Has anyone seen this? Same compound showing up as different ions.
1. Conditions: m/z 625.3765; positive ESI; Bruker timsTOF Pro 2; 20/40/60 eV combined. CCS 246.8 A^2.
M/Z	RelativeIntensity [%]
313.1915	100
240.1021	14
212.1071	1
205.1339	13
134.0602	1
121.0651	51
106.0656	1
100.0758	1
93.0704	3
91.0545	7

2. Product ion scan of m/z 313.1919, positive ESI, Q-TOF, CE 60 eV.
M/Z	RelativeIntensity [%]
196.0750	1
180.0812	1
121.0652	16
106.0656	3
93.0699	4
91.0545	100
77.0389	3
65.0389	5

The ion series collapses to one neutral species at 312.1846 from 625.3765 as [2M+H]+, 312.1846 from 313.1919 as [M+H]+.
Give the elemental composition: C19H24N2O2
Note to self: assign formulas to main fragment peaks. from the [2M+H]+ precursor, 313.1915 C19H25N2O2+, 240.1021 C15H14NO2+, 205.1339 C12H17N2O+, 121.0651 C8H9O+, 91.0545 C7H7+
Structural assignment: CCN(CC)C(=O)c1cccc(NCc2ccccc2OC)c1
